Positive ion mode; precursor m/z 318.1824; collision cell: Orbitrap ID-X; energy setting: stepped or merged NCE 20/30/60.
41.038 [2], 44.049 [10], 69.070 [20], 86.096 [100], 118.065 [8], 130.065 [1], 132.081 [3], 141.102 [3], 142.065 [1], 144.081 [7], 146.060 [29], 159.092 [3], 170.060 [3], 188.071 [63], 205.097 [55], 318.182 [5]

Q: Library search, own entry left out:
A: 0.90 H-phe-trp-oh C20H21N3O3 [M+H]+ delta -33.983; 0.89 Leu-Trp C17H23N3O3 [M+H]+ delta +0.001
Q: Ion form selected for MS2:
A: [M+H]+
Q: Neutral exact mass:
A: 317.1739
Q: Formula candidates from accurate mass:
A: C15H28NO4P (-1.5 ppm), C16H28ClNO3 (-2.0 ppm), C8H25FN7O3P (+3.4 ppm), C17H23N3O3 (+3.7 ppm), C17H23F4N (-4.9 ppm); 12 CHNOPSFCl formulas within 5 ppm
Q: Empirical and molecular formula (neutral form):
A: C17H23N3O3
Q: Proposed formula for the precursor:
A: C17H24N3O3+
Q: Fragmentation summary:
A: 205.097 C11H13N2O2+, 188.071 C11H10NO2+, 159.092 C10H11N2+, 144.081 C10H10N+, 118.065 C8H8N+, 86.096 C5H12N+, 69.070 C5H9+, 44.049 C2H6N+
Q: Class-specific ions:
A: 159.092 = tryptophan immonium; 86.096 = leucine/isoleucine immonium
Q: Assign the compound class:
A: Amino acids, peptides, and analogues
Q: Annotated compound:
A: isoleucyltryptophan
Q: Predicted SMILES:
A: CCC(C)C(N)C(=O)NC(Cc1c[nH]c2ccccc12)C(=O)O
